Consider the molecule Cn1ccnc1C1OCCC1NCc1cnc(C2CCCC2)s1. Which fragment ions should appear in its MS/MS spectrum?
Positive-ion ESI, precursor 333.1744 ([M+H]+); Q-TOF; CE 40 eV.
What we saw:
#MZ	Intensity [%]	Ion
77.039	5
79.054	15
88.022	13
95.061	5	C5H7N2+
98.006	100	C4H4NS+
100.022	16	C4H6NS+
105.070	6
116.062	4
124.022	19	C6H6NS+
132.081	11
133.089	14
149.042	18	C9H9S+
150.103	9	C8H12N3+
166.069	77	C9H12NS+
168.065	5
248.122	4
Collision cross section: 179.2
